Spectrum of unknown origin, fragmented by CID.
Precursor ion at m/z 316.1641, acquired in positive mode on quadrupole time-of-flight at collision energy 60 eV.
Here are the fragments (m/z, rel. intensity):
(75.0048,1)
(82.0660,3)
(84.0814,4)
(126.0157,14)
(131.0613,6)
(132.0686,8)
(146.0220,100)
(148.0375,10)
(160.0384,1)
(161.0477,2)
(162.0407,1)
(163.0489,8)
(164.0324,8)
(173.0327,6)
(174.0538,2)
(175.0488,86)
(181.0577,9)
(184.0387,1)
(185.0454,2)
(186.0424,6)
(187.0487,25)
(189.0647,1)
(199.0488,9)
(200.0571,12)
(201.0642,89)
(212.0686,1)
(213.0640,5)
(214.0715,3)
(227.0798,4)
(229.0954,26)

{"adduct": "[M+H]+", "formula": "C15H20F3N3O", "name": "2-methyl-N-{1-[4-(trifluoromethyl)pyridin-2-yl]piperidin-3-yl}propanamide", "smiles": "CC(C)C(=O)NC1CCCN(c2cc(C(F)(F)F)ccn2)C1"}
